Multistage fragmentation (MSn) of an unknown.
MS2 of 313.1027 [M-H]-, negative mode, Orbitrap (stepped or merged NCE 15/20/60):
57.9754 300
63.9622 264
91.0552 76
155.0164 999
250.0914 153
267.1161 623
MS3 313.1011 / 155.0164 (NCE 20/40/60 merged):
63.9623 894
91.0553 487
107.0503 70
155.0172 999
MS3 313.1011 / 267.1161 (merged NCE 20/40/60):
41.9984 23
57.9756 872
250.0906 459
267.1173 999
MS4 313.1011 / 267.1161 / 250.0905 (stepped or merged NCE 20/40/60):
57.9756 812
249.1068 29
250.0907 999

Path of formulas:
C17H17N2O2S-, minus C10H10N2 gives C7H7O2S-
Which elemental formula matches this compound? C17H18N2O2S
Resolved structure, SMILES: c1cc(C)ccc1S(=O)(=O)NN=C(c1ccccc1)C1CC1
